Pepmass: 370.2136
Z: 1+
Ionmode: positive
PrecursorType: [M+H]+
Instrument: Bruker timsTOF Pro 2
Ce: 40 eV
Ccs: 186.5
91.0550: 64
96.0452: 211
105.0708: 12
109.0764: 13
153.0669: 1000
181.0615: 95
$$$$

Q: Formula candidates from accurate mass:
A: C21H27N3O3 (+2.9 ppm), C11H25F6N7 (-3.4 ppm), C18H31N3O3S (-6.2 ppm), C14H24FN9O2 (+7.1 ppm); 44 CHNOPSFCl formulas within 10 ppm
Q: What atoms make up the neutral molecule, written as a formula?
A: C21H27N3O3
Q: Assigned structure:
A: c1c(C)c(=O)n(CC(=O)NCC2(c3ccccc3)CCCCC2)c(=O)n1C
